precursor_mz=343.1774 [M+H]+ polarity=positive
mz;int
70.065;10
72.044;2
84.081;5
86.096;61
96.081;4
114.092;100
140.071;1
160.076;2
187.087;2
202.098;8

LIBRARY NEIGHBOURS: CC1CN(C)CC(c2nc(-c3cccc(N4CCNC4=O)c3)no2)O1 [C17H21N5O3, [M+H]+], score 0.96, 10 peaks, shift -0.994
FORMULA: C18H22N4O3
SMILES: CC1CN(C)CC(c2nc(-c3cccc(N4CCCC4=O)c3)no2)O1
INSTRUMENT: Bruker timsTOF Pro 2
COLLISION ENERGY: 40 eV
CCS: 179.9
